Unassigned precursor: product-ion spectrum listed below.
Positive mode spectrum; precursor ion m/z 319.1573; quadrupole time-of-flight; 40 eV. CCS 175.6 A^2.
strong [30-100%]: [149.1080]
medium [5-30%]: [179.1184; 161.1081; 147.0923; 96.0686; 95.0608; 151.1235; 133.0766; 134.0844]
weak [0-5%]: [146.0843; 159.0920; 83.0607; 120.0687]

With [M+H]+ as the ion type, we get M = 319.1573 - 1.0073 = 318.1500.
Of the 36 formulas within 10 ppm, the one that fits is C16H19FN4O2 (+2.6 ppm, RDBE 9).
Breaking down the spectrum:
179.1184 C10H15N2O+, loss of C6H5FN2O
159.0920 C10H11N2+, loss of C6H9FN2O2
151.1235 C9H15N2+, loss of C7H5FN2O2
146.0843 C9H10N2+, loss of C7H10FN2O2
134.0844 C8H10N2+, loss of C8H10FN2O2
96.0686 C5H8N2+, loss of C11H12FN2O2
95.0608 C5H7N2+, loss of C11H13FN2O2
83.0607 C4H7N2+, loss of C12H13FN2O2
Possible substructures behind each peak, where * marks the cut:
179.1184 *C(c1nccn1C)C1CCOCC1
96.0686 *C(*)c1nccn1C
95.0608 *C(*)c1nccn1C
83.0607 *c1nccn1C
Pretty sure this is Cn1ccnc1C(NC(=O)c1ccc(F)cn1)C1CCOCC1 - formula checks out as C16H19FN4O2.
A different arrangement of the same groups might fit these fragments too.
